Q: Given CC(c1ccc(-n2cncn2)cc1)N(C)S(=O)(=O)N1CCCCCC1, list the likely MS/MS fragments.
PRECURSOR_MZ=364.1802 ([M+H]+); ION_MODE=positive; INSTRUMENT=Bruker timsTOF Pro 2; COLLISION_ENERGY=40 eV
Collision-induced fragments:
m/e: 70.066,98.097,118.065,131.061,145.073,162.059,172.088,173.095,174.103,187.099,201.114,364.181
intensity: 34,79,34,52,81,46,432,434,908,999,107,341
Ion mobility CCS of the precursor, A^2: 197.7
